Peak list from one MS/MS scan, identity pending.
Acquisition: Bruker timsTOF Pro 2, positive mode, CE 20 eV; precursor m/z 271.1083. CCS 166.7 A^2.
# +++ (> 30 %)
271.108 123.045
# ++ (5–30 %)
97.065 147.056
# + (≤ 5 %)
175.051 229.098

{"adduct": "[M+H]+", "formula": "C15H14N2O3", "smiles": "Cc1cc(C(=O)Nc2ccc3c(c2)CC(=O)N3)c(C)o1"}
